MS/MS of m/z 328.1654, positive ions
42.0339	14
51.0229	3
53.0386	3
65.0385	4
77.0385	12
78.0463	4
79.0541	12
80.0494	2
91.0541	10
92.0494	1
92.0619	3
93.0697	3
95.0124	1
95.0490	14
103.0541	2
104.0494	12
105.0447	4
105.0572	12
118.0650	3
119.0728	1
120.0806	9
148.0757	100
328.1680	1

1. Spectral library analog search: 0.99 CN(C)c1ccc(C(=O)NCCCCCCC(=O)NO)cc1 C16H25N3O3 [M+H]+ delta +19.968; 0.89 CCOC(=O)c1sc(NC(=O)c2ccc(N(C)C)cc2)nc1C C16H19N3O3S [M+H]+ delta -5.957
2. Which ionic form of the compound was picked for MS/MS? [M+H]+
3. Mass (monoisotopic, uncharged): 327.1583
4. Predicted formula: C18H21N3O3
5. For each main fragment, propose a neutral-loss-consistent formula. 148.0757 C9H10NO+; 105.0572 C7H7N+; 42.0339 C2H4N+
6. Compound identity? {4-[4-(dimethylamino)benzoyl]piperazino}(2-furyl)methanone
7. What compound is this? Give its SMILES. CN(C)c1ccc(C(=O)N2CCN(C(=O)c3ccco3)CC2)cc1
8. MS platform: Orbitrap ID-X, MSn scans merged into one pseudo-MS2
9. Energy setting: stepped or merged NCE 15/20/40/60
